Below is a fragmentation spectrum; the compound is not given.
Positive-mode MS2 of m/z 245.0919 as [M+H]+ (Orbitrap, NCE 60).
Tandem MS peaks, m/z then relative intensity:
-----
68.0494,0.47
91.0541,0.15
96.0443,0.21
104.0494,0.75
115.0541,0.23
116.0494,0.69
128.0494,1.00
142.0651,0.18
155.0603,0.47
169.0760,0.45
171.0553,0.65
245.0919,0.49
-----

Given [M+H]+, one obtains M = 245.0919 - 1.0073 = 244.0846 Da.
Candidates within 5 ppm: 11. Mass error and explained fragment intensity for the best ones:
C11H14F2N2S +0.2 ppm, 44%
C13H12N2O3 -0.7 ppm, 100%
C8H13ClN6O +2.8 ppm, 42%
C7H13N6O2P +3.5 ppm, 100%
C6H18ClN4O2P -4.0 ppm, 32%
Equal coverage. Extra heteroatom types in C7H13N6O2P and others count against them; C13H12N2O3 stands (-0.7 ppm, RDBE 9).
Fragment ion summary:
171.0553 C10H7N2O+, loss of C3H6O2 (methyl acetate or propionic acid)
169.0760 C11H9N2+, loss of C2H4O3
155.0603 C10H7N2+, loss of C3H6O3
Formula C13H12N2O3 - structure O=C(O)c1nc(-c2ccccc2)n2c1COCC2.
